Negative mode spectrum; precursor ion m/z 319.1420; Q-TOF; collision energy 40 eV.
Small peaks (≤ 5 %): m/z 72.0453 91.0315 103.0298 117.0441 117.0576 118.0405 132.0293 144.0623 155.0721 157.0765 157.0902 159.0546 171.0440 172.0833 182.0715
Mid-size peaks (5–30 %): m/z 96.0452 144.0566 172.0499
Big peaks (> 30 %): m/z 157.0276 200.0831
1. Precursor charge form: [M+HCOO]-
2. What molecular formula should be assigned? C14H18N4O2
3. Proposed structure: CNC(=O)CC1(O)CCCN(c2cccc(C#N)n2)C1
